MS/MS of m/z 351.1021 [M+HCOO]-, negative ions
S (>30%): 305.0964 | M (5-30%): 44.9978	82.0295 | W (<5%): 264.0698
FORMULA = C15H18N2O3S
NEUTRAL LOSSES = CH2O2 (formic acid from the adduct) to 305.0964
SMILES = c1(C2(CNC(=O)c3cnoc3C)CCOCC2)cccs1
INSTRUMENT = Orbitrap ID-X
COLLISION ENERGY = NCE 20%
